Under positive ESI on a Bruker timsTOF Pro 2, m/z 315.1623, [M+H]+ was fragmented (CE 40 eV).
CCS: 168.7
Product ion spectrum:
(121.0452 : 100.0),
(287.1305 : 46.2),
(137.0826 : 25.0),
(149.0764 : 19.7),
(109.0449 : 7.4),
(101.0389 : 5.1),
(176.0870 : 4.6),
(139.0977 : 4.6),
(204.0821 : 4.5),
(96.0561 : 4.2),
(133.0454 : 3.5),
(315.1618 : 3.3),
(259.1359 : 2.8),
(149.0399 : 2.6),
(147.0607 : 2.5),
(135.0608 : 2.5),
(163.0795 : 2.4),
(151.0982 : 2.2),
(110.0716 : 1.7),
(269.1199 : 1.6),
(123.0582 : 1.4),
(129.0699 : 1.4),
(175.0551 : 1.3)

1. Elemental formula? C17H19FN4O
2. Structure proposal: Cc1nnc2n1CCN(C(=O)C1(c3ccc(F)cc3)CCC1)C2
